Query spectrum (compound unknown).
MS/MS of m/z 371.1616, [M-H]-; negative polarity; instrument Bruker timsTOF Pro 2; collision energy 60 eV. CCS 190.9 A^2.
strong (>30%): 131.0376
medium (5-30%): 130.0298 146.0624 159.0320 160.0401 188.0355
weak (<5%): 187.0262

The [M-H]- assignment implies a neutral mass of 371.1616 + 1.0073 = 372.1689 Da.
We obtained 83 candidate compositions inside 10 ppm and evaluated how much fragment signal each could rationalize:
C20H24N2O5 +1.0 ppm, 100%
C18H26F2N2O2S +1.5 ppm, 100%
C13H27ClF2N6S +3.8 ppm, 100%
C18H29FN2OS2 -4.5 ppm, 100%
Result: C20H24N2O5 (+1.0 ppm, RDBE 10). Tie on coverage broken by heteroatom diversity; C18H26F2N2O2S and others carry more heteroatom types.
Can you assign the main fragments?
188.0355 C10H6NO3-, loss of C10H17NO2
187.0262 C10H5NO3-, loss of C10H18NO2
160.0401 C9H6NO2-, loss of C11H17NO3
146.0624 C9H8NO-, loss of C11H15NO4
131.0376 C8H5NO-, loss of C12H18NO4
130.0298 C8H4NO-, loss of C12H19NO4
Each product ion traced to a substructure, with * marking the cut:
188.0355 *OC(=O)c1cc2ccc(OC)cc2[nH]1
187.0262 *COC(=O)c1cc2ccc(O*)cc2[nH]1
146.0624 *c1cc2ccc(OC)cc2[nH]1
131.0376 *Oc1ccc2cc(*)[nH]c2c1
This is 2-(octahydro-2H-1,4-benzoxazin-4-yl)-2-oxoethyl 6-methoxy-1H-indole-2-carboxylate (C20H24N2O5): [nH]1c(C(=O)OCC(=O)N2CCOC3CCCCC32)cc2ccc(OC)cc12
